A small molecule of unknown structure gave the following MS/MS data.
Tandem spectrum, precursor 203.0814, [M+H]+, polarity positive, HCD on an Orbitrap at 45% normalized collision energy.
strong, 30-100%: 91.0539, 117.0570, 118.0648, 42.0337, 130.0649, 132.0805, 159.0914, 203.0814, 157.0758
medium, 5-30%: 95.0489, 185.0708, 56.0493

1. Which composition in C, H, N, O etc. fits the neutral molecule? C11H10N2O2
2. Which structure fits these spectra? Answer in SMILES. Cn1cc(-c2cccc(C(=O)O)c2)cn1
